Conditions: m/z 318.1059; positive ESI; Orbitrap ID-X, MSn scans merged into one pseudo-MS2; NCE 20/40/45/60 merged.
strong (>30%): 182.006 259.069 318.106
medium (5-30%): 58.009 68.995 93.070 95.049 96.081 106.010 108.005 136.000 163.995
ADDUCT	[M+H]+
CANDIDATE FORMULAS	C13H14F3N3O3 (-0.3 ppm), C11H25ClNO3PS (+1.6 ppm), C11H19N5O2S2 (+1.9 ppm), C8H18ClF2N7S (-4.7 ppm); 28 CHNOPSFCl formulas within 5 ppm
FORMULA	C13H14F3N3O3
GROUPS	amide; lactam; piperidine; trifluoromethyl
SMILES	O=C1CCC2CN(C(=O)c3coc(C(F)(F)F)n3)CCC2N1
